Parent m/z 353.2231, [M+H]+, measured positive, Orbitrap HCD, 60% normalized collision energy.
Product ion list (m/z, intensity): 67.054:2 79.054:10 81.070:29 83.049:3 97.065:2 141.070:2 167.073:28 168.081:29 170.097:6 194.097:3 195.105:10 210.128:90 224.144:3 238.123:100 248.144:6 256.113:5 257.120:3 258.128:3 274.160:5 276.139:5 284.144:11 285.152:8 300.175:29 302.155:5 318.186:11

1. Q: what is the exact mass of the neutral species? 352.2151
2. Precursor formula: C22H29N2O2+
3. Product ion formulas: 300.175 C22H22N+; 238.123 C16H16NO+; 210.128 C15H16N+; 168.081 C12H10N+; 81.070 C6H9+
4. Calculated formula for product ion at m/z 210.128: C15H16N+
5. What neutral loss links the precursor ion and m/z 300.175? H7NO2
6. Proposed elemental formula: C22H28N2O2
7. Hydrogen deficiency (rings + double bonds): 10
8. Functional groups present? amide, alcohol, aniline nitrogen, benzene ring
9. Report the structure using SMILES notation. CC(C)c1ccc(-c2ccc(NC3CCC(O)CC3)c(C(N)=O)c2)cc1
10. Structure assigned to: Grp94 Inhibitor-1
